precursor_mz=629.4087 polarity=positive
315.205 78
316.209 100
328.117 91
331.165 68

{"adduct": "[2M+H]+", "neutral_mass": "314.1994", "formula": "C19H26N2O2", "precursor_ion": "C38H53N4O4+", "fragments": "315.205 C19H27N2O2+", "instrument": "Bruker timsTOF Pro 2", "collision_energy": "20 eV", "ccs": "250.5"}
